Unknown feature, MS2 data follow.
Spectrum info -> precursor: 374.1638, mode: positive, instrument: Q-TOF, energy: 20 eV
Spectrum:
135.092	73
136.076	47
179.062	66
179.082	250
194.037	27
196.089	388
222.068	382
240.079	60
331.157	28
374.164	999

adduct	[M+H]+
formula	C20H24ClN3O2
smiles	NC(=O)c1c(C)[nH]c(C(=O)N2CCC(c3ccc(Cl)cc3)CC2)c1CC
name	5-[4-(4-chlorophenyl)piperidine-1-carbonyl]-4-ethyl-2-methyl-1H-pyrrole-3-carboxamide
